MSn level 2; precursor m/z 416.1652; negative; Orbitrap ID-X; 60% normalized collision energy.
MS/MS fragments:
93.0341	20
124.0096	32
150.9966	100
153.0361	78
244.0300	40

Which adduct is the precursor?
[M-H]-
What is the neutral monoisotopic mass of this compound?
417.1722
Which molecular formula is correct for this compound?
C21H27N3O4S
Fragment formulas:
244.0300 C12H8N2O2S-, 153.0361 C6H7N3S-, 150.9966 C6H3N2OS-
Deduced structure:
C1Cc2nc(NC(=O)c3ccc(OC(C)C)cc3)sc2CN1C(=O)OC(C)(C)C
Name:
autogramin-2
